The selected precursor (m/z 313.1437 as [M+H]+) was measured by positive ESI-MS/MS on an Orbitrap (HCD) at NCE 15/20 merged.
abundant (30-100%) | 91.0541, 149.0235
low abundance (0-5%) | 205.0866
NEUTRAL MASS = 312.1362
FORMULA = C19H20O4
FRAGMENTS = 149.0235 C8H5O3+, 91.0541 C7H7+
SMILES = CCCCOC(=O)c1ccccc1C(=O)OCc1ccccc1
NAME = Benzyl butyl phthalate
